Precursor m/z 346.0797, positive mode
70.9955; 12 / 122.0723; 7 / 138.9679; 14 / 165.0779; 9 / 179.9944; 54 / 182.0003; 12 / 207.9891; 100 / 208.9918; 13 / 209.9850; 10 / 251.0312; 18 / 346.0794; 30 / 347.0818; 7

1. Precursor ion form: [M+H]+
2. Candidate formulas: C8H17Cl2N7O4 (+1.5 ppm), C9H14F3N5O4S (+1.6 ppm), C15H15N5OS2 (+1.8 ppm), C11H15N5O6S (-5.5 ppm); 92 CHNOPSFCl formulas within 10 ppm
3. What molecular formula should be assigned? C15H15N5OS2
4. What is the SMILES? C(CNC(=O)c1sc(-c2ccsc2)nc1C)Nc1ncccn1
5. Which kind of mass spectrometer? Bruker timsTOF Pro 2
6. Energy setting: 20/40/60 eV combined
7. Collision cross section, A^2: 183.1
